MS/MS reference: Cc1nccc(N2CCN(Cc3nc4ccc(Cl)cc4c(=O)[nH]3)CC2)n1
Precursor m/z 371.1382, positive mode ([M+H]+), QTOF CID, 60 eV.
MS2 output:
<pre>
- (93.045) 49 C5H5N2+
- (94.052) 16 C5H6N2+
- (95.061) 12 C5H7N2+
- (109.077) 9
- (122.072) 10 C6H8N3+
- (123.079) 9
- (136.088) 87 C7H10N3+
- (162.103) 100 C9H12N3+
</pre>
